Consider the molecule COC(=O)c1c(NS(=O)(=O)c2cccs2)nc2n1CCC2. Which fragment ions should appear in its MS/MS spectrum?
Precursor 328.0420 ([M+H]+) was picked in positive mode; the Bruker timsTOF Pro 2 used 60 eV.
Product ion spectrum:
[123.0796   100 | 149.0589   77 | 110.9905   47 | 121.0640   37 | 68.0377   33 | 181.0852   23 | 122.0716   22 | 95.0484   18 | 120.0564   16 | 94.0531   11 | 148.0510   8 | 95.0609   8]
